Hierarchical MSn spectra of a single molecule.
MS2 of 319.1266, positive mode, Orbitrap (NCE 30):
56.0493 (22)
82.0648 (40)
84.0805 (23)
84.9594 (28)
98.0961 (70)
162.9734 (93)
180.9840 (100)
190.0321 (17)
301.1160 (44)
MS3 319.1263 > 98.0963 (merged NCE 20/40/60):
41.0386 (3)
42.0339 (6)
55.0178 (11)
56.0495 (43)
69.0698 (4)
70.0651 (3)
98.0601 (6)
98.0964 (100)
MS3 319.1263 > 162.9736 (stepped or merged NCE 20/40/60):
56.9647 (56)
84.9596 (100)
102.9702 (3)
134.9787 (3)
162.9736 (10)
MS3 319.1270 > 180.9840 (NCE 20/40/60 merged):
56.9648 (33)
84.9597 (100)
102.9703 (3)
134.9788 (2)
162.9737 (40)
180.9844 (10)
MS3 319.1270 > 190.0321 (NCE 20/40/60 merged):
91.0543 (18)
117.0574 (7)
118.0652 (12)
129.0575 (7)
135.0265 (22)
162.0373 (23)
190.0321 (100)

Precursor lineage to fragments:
C14H18F3N2O3+ -(C8H6F3NO3)-> C6H12N+
- Adduct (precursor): [M+H]+
- Give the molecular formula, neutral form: C14H17F3N2O3
- SMILES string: CC1(O)CCN(C(=O)Nc2ccc(OC(F)(F)F)cc2)CC1
